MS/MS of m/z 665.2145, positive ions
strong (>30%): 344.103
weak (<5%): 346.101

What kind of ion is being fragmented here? [2M+Na]+. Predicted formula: C13H18F3N3OS. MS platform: Bruker timsTOF Pro 2. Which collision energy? 20/40/60 eV combined. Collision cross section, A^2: 241.5.
